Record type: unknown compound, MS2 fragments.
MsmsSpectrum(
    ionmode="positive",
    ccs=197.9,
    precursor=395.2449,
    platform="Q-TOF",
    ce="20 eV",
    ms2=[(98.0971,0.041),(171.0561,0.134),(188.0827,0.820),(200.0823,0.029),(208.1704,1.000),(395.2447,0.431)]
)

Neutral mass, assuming [M+H]+: 395.2449 - 1.0073 = 394.2376 Da.
Taking C23H30N4O2 from the 45 candidates at 10 ppm (+1.9 ppm error, RDBE 11).
Consistent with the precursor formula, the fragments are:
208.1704 C13H22NO+, loss of C10H9N3O
188.0827 C10H10N3O+, loss of C13H21NO
171.0561 C10H7N2O+, loss of C13H24N2O
98.0971 C6H12N+, loss of C17H19N3O2
Putative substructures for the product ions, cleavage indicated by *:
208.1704 *C1(C)CCN(C(=O)C2CCC(C)C2)CC1
188.0827 *NC(=O)c1cn(-c2ccccc2)cn1
171.0561 *C(=O)c1cn(-c2ccccc2)cn1
98.0971 *N1CCC(*)(C)CC1
Pretty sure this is CC1CCC(C(=O)N2CCC(C)(NC(=O)c3cn(-c4ccccc4)cn3)CC2)C1 - formula checks out as C23H30N4O2.
